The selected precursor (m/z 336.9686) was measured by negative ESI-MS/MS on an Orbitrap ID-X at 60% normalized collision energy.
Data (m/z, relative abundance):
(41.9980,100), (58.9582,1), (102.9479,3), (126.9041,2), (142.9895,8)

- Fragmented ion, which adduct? [M-H]-
- Empirical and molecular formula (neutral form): C9H11IN2O4
- Predicted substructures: alcohol; pyrimidine
- Annotation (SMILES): O=c1[nH]c(=O)n(C2CCC(CO)O2)cc1I
